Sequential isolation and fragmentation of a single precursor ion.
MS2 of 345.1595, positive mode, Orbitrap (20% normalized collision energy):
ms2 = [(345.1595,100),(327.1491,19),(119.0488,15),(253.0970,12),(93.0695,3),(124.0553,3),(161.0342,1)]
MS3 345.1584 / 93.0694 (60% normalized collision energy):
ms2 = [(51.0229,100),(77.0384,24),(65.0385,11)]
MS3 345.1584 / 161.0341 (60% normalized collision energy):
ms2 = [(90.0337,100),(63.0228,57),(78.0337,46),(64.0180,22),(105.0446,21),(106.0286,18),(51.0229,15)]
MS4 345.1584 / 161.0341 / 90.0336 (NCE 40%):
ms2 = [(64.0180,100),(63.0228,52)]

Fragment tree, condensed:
C22H21N2O2+, minus C15H12N2O2 gives C7H9+
C22H21N2O2+, minus C14H16 gives C8H5N2O2+, minus C2HNO2 gives C6H4N+
adduct: [M+H]+
formula: C22H20N2O2
smiles: Cc1ccc(C(=O)Nc2cccc(NC(=O)c3ccc(C)cc3)c2)cc1
